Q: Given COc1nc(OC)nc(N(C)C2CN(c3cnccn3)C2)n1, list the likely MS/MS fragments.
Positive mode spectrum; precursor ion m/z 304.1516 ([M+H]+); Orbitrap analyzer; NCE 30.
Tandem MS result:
| m/z | rel. int. |
|---|---|
| 107.0604 | 55 |
| 134.0712 | 999 |
| 148.0869 | 163 |
| 171.0877 | 300 |
| 195.0878 | 115 |
| 197.1034 | 234 |
| 209.1035 | 65 |
| 304.1515 | 550 |
